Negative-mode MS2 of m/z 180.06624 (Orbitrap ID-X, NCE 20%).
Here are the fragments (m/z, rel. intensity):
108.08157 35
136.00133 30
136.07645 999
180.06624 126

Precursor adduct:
[M-H]-
Possible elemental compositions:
C7H13F2NS (-0.9 ppm), C9H11NO3 (-2.1 ppm), C4H12ClN5O (+2.6 ppm)
What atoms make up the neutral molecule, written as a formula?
C9H11NO3
MS2 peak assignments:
136.07645 C8H10NO-, 108.08157 C7H10N-
Can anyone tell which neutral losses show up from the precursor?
CO2 (carbon dioxide) to 136.07645
Key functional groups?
carboxylic acid, pyridine
Predicted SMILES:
CC(C)c1cc(C(=O)O)cc(=O)[nH]1
